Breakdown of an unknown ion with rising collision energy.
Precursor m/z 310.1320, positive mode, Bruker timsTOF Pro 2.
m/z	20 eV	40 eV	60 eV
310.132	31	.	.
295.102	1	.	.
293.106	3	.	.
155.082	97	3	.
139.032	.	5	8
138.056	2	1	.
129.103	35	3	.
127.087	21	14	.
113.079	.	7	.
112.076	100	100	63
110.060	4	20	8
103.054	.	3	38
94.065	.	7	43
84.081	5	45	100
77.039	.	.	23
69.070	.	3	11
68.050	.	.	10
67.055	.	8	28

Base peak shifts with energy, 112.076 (C6H10NO+) first, then 84.081 (C5H10N+) at the top of the ramp.
{"adduct": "[M+H]+", "fragments": "155.082 C7H11N2O2+, 129.103 C6H13N2O+, 127.087 C6H11N2O+, 112.076 C6H10NO+, 110.060 C6H8NO+, 103.054 C8H7+, 94.065 C6H8N+, 84.081 C5H10N+", "formula": "C15H20ClN3O2", "smiles": "NC(=O)C1CCN(C(=O)NCCc2ccccc2Cl)CC1"}
